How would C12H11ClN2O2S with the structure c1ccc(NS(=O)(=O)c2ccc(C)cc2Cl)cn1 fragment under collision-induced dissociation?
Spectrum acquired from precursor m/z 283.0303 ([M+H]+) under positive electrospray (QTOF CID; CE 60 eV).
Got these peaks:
m/e:
67.0418, 93.0448, 94.0526, 128.0612, 129.0699, 156.0811
abundance:
100, 33, 82, 3, 2, 4
CCS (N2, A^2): 161.7
